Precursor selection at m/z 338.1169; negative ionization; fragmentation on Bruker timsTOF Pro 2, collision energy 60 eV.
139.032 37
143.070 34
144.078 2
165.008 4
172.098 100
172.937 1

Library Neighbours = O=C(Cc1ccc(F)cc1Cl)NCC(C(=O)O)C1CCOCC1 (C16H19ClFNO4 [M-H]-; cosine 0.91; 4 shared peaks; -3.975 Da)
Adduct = [M-H]-
Candidate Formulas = C9H22N7O3PS (-0.2 ppm), C17H22ClNO4 (+1.3 ppm), C11H22F4NO4P (+5.7 ppm), C8H18F5N7S (-6.7 ppm), C12H19F6NO3 (-8.1 ppm); 59 CHNOPSFCl formulas within 10 ppm
Formula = C17H22ClNO4
Smiles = O=C(Cc1cccc(C)c1Cl)NCC(C(=O)O)C1CCOCC1
